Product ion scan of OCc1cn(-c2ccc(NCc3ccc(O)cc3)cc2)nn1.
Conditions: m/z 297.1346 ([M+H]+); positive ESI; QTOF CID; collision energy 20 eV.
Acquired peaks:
- Tall: 107.050 [C7H7O+]; 145.077; 157.077; 297.135 [C16H17N4O2+]
- Medium: 118.066; 224.108
- Short: 251.119
